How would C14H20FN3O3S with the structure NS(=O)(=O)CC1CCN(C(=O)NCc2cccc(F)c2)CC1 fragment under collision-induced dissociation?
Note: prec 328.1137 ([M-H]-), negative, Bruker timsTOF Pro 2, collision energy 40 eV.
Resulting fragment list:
78.9737,20% [HNO2S-];79.9819,63% [H2NO2S-];177.0706,100% [C6H13N2O2S-]
